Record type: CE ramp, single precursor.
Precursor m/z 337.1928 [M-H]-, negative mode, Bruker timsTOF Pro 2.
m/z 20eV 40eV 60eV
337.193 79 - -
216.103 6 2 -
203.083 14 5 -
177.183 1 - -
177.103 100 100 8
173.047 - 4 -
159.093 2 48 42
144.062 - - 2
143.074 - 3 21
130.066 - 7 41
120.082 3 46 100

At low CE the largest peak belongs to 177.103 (C10H13N2O-); by high CE, 120.082 (C8H10N-) is largest.
Propose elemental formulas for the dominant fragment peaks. 203.083 C11H11N2O2-, 177.103 C10H13N2O-, 159.093 C10H11N2-, 143.074 C10H9N-, 130.066 C9H8N-, 120.082 C8H10N-. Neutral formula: C21H26N2O2. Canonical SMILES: CCCC(C(=O)NCC(=O)Nc1c(C)cccc1C)c1ccccc1.
